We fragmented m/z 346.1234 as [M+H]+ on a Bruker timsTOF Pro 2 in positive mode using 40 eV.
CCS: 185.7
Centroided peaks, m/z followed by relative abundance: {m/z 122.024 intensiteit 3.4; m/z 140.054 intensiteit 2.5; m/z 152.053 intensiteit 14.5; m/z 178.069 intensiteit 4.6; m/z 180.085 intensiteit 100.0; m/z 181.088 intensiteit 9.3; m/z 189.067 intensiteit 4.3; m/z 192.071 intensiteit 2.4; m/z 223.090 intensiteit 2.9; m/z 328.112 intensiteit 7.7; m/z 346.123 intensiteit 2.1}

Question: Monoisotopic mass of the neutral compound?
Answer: 345.1147
Question: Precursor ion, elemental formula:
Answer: C17H20N3O3S+
Question: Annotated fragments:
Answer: 328.112 C17H18N3O2S+, 189.067 C10H9N2O2+, 180.085 C10H14NS+, 178.069 C10H12NS+, 152.053 C8H10NS+
Question: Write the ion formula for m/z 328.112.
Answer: C17H18N3O2S+
Question: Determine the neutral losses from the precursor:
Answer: H2O (water) to 328.112
Question: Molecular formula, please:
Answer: C17H19N3O3S
Question: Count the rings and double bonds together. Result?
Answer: 10
Question: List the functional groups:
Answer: carboxylic acid; amide; pyridine; thiazole
Question: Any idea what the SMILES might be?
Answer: O=C(O)c1ccc(C(=O)NCCCc2nc3c(s2)CCCC3)nc1
